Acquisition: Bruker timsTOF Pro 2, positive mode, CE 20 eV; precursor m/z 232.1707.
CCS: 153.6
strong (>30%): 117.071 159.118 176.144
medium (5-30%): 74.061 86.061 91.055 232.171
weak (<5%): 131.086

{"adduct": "[M+H-H2O]+", "neutral_mass": "249.1729", "precursor_ion": "C15H22NO+", "formula": "C15H23NO2", "groups": "amide, alcohol, benzene ring", "smiles": "CCC(=O)NCC(C)(Cc1ccccc1)C(C)O"}
